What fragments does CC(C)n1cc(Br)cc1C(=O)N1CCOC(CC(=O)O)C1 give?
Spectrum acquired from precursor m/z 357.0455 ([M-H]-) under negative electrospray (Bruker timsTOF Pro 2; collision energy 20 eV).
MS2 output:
m/z,Intensity,annotation
229.9823,100,
357.0453,57,C14H18BrN2O4-
273.0241,14,C10H14BrN2O2-
185.9925,10,C7H9BrN-
143.9457,8,C4H3BrN-
Collision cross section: 176.5
